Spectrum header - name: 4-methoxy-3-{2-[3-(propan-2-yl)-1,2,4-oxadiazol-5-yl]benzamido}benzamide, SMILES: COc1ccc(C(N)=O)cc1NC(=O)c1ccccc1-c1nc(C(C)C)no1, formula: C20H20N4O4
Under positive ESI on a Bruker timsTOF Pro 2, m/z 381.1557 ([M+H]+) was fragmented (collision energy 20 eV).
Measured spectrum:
173.035: 100% (C9H5N2O2+); 364.130: 67% (C20H18N3O4+); 215.082: 20% (C12H11N2O2+); 332.104: 4% (C19H14N3O3+); 148.040: 2% (C8H6NO2+); 280.061: 2%
Collision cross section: 190.6
